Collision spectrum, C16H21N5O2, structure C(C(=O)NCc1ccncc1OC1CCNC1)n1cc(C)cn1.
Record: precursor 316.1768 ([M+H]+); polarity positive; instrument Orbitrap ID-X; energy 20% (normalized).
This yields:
```text
316.1768  813 C16H22N5O2+
247.1190  999 C12H15N4O2+
229.1084  87 C12H13N4O+
194.1287  61 C10H16N3O+
165.0656  50 C8H9N2O2+
140.0817  55 C6H10N3O+
125.0707  21 C6H9N2O+
123.0551  62 C6H7N2O+
70.0649  217 C4H8N+
```
